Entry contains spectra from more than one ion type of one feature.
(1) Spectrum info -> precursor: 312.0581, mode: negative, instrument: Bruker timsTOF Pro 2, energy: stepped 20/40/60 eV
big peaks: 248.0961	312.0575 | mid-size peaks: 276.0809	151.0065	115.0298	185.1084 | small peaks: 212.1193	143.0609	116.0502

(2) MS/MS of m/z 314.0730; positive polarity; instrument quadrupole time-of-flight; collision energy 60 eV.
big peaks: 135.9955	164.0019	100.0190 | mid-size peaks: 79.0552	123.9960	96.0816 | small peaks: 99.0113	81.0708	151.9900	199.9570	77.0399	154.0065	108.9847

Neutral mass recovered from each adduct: 313.0654 from 312.0581 as [M-H]-; 313.0657 from 314.0730 as [M+H]+.
1. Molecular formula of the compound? C13H16ClN3O2S
2. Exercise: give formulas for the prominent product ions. from the [M+H]+ precursor, 135.9955 C7H3ClN+; 100.0190 C7H2N+; 99.0113 C7HN+; 96.0816 C6H10N+; 79.0552 C6H7+
3. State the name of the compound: 2-chloro-4-cyano-N-{2-[(2R)-pyrrolidin-2-yl]ethyl}benzene-1-sulfonamide
4. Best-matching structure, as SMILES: N#Cc1ccc(S(=O)(=O)NCCC2CCCN2)c(Cl)c1
